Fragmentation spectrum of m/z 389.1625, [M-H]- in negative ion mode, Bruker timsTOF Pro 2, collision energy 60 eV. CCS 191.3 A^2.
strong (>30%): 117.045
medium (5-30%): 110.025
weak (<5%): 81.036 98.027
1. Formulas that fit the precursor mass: C22H22N4O3 (+1.5 ppm), C12H20F6N8 (-4.4 ppm), C14H29ClF2N4O2S (+7.7 ppm); 108 CHNOPSFCl formulas within 10 ppm
2. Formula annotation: C22H22N4O3
3. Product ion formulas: 117.045 C7H5N2-, 110.025 C5H4NO2-, 81.036 C5H5O-
4. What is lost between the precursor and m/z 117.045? C15H16N2O3
5. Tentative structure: O=C(CC1CCC(=O)NC1=O)NCc1cccc(Cn2cnc3ccccc32)c1
